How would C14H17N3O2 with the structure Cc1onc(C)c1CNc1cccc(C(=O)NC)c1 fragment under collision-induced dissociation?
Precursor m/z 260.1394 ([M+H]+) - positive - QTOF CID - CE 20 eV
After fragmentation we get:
229.0972 100
201.1023 8
110.0605 9
CCS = 154.8
